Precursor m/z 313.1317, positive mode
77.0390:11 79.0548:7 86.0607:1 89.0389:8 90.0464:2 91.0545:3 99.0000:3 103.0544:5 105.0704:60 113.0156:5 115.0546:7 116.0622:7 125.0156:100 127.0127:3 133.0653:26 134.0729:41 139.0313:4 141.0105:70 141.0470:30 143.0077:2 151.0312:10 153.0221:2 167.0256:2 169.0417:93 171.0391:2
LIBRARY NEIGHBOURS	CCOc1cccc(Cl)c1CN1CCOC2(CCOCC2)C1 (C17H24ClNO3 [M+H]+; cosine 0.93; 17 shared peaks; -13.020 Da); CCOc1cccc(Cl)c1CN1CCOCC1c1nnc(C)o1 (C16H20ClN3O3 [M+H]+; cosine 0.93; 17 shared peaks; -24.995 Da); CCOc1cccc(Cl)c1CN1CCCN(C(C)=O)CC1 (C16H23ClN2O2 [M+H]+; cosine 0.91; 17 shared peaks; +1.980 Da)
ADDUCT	[M+H]+
FORMULA	C15H21ClN2O3
FRAGMENTS	169.0417 C9H10ClO+, 151.0312 C9H8Cl+, 141.0470 C8H10Cl+, 141.0105 C7H6ClO+, 133.0653 C9H9O+, 125.0156 C7H6Cl+, 105.0704 C8H9+, 77.0390 C6H5+
DIAGNOSTIC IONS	125.0156 = chlorobenzyl; 77.0390 = phenyl
SMILES	CCOc1cccc(Cl)c1CN1CCOC(C(=O)NC)C1
NAME	4-[(2-chloro-6-ethoxyphenyl)methyl]-N-methylmorpholine-2-carboxamide
INSTRUMENT	Bruker timsTOF Pro 2
COLLISION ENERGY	40 eV
CCS	170.4
